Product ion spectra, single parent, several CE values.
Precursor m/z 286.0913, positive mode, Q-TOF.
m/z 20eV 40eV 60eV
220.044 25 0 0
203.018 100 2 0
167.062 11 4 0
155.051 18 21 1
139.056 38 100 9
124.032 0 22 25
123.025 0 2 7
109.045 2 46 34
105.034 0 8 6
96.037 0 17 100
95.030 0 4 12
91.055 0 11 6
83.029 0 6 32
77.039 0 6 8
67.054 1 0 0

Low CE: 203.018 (C8H8FO3S+) most intense. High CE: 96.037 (C6H5F+) most intense.
{"adduct": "[M+H]+", "fragments": "220.044 C8H11FNO3S+; 203.018 C8H8FO3S+; 139.056 C8H8FO+; 124.032 C7H5FO+; 109.045 C7H6F+; 96.037 C6H5F+; 95.030 C6H4F+; 91.055 C7H7+", "formula": "C13H16FNO3S", "smiles": "COc1ccc(S(=O)(=O)NC2CC=CC2)c(C)c1F"}
